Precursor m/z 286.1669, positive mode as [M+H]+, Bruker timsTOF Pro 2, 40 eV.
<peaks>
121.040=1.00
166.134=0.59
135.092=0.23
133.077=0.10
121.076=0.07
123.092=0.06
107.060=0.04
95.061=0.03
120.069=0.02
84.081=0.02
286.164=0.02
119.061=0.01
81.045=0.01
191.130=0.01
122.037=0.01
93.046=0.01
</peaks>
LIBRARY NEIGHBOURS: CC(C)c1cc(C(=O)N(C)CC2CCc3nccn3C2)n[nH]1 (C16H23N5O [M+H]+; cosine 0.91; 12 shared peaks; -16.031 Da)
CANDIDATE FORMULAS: C15H19N5O (+2.3 ppm), C14H24ClN3O (-4.1 ppm), C10H25FN3O3P (-7.5 ppm), C12H23N5OS (-9.5 ppm); 14 CHNOPSFCl formulas within 10 ppm
FORMULA: C15H19N5O
FRAGMENTS: 166.134 C9H16N3+, 135.092 C8H11N2+, 133.077 C8H9N2+, 121.076 C7H9N2+, 121.040 C6H5N2O+
RDBE: 9
SMILES: CN(CC1CCc2nccn2C1)C(=O)Nc1ccncc1
NAME: 3-({5H,6H,7H,8H-imidazo[1,2-a]pyridin-6-yl}methyl)-3-methyl-1-(pyridin-4-yl)urea
